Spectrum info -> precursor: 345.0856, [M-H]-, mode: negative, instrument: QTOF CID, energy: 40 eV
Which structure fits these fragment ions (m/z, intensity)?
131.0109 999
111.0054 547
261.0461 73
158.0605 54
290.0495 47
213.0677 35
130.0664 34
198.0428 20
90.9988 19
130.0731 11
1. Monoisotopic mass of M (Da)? 346.0929
2. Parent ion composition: C18H12F3N2O2-
3. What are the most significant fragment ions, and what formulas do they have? 158.0605 C10H8NO-; 131.0109 C6H2F3-; 111.0054 C6HF2-
4. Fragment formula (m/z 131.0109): C6H2F3-
5. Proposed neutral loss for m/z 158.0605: C8H4F3NO
6. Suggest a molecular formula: C18H13F3N2O2
7. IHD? 12
8. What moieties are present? amide, benzene ring, pyridine, aryl fluoride
9. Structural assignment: Cn1c(=O)c(CNC(=O)c2ccc(F)c(F)c2F)cc2ccccc21
